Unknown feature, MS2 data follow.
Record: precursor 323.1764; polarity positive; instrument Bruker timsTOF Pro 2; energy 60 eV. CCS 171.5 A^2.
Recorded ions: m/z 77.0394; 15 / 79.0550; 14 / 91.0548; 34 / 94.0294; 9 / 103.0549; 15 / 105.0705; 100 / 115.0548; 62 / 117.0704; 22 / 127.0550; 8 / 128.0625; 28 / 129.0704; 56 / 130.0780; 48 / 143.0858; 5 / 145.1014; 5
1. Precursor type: [M+H]+
2. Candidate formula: C20H22N2O2
3. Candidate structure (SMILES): Cc1ccccc1C1CC(N(C(=O)c2ncccc2O)C2CC2)C1
